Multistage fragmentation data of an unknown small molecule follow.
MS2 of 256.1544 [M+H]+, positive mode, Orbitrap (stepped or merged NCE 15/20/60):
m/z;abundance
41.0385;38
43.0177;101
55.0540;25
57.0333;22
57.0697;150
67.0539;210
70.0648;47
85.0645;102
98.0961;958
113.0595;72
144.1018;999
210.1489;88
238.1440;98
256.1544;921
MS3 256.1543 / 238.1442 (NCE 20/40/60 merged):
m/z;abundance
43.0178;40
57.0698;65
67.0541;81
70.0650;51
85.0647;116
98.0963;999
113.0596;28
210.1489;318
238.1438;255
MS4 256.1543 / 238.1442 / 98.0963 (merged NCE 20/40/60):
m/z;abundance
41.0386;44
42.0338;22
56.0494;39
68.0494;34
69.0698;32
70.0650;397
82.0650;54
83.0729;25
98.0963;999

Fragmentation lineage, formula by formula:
C13H22NO4+, minus H2O gives C13H20NO3+, minus C7H8O3 gives C6H12N+
Formula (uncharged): C13H21NO4. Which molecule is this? 3-methyl-1-(oxane-3-carbonyl)piperidine-2-carboxylic acid. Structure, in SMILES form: CC1CCCN(C(=O)C2CCCOC2)C1C(=O)O.
